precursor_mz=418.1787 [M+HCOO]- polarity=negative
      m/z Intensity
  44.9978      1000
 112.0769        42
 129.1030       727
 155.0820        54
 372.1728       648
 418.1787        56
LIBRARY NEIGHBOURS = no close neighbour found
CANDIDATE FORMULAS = C14H32ClN3O4S (+0.8 ppm), C20H24FN3O3 (+0.9 ppm), C14H30Cl2FN5O (-1.7 ppm), C14H25FN7O2P (+3.6 ppm), C19H29ClFNO3 (-4.0 ppm); 33 CHNOPSFCl formulas within 5 ppm
FORMULA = C20H24FN3O3
SMILES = CCCNC(=O)C(C)NC(=O)NCc1cccc(Oc2ccccc2F)c1
INSTRUMENT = Orbitrap ID-X
COLLISION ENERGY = merged NCE 15/20/60
